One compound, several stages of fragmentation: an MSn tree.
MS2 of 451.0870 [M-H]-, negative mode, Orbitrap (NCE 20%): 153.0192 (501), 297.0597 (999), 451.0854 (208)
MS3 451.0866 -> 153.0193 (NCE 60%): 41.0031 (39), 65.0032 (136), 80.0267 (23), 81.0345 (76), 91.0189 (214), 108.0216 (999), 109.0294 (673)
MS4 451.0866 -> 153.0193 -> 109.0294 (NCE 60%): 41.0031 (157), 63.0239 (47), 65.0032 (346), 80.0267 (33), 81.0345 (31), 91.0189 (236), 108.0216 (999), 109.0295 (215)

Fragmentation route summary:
C20H19O12- -(C13H14O8)-> C7H5O4- -(CO2)-> C6H5O2-
{"formula": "C20H20O12", "smiles": "O=C(OCC1OC(OC(=O)c2ccc(O)c(O)c2)C(O)C(O)C1O)c1ccc(O)c(O)c1"}
